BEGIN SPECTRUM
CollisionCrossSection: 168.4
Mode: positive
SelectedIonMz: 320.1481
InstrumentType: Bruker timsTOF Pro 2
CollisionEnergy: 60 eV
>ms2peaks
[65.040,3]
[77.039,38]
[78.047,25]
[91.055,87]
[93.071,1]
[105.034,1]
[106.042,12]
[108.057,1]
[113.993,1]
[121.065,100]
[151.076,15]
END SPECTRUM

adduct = [M+H]+
neutral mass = 319.1395
precursor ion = C15H21F3NO3+
fragments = 78.047 C6H6+
formula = C15H20F3NO3
smiles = FC(F)(F)C1(O)CCN(Cc2ccc(OC)cc2OC)CC1
name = 1-[(2,4-dimethoxyphenyl)methyl]-4-(trifluoromethyl)piperidin-4-ol
